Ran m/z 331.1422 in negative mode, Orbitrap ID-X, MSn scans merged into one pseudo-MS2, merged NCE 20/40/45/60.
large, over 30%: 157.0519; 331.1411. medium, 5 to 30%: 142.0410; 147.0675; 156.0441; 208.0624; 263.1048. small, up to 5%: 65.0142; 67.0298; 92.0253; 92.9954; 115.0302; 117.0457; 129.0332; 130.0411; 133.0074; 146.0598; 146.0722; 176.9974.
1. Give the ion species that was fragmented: [M-H]-
2. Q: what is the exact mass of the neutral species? 332.1498
3. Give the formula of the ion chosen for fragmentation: C17H15N8-
4. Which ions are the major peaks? 208.0624 C11H6N5-, 157.0519 C8H5N4-, 156.0441 C8H4N4-
5. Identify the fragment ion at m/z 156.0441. C8H4N4-
6. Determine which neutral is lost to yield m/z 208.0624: C6H9N3
7. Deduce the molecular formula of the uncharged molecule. C17H16N8
8. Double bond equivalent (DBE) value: 14
9. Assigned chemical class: Organoheterocyclic compounds / Benzimidazoles
10. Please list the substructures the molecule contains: aniline nitrogen, benzene ring, imidazole, pyrazole, pyrimidine
11. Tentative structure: c1cc(Nc2cc(C3CC3)[nH]n2)nc(Nc2ccc3nc[nH]c3c2)n1
